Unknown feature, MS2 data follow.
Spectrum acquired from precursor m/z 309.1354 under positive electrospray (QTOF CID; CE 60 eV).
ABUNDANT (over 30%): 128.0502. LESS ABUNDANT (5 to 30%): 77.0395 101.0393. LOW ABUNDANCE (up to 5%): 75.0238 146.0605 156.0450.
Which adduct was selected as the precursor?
[M+H]+
Based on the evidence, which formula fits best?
C17H16N4O2
Translate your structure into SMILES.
c1(C2CCCN2C(=O)c2cncc3ccccc23)noc(C)n1
